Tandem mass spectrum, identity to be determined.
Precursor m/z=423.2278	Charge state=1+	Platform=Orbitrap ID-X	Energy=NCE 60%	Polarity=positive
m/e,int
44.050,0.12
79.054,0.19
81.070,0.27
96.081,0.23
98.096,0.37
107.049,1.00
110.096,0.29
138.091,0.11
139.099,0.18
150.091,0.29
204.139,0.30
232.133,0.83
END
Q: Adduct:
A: [M+H]+
Q: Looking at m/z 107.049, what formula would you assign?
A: C7H7O+
Q: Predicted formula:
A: C25H30N2O4
Q: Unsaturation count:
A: 12
Q: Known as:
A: 2-PHENOXY-1-(3-{[4-(PYRROLIDINE-1-CARBONYL)PHENOXY]METHYL}PIPERIDIN-1-YL)ETHAN-1-ONE
Q: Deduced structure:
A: c1(OCC(=O)N2CCCC(COc3ccc(C(=O)N4CCCC4)cc3)C2)ccccc1
